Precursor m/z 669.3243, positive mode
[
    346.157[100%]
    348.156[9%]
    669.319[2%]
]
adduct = [2M+Na]+
neutral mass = 323.1667
formula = C16H25N3O2S
instrument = Bruker timsTOF Pro 2
collision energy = 20/40/60 eV combined
ccs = 274.1
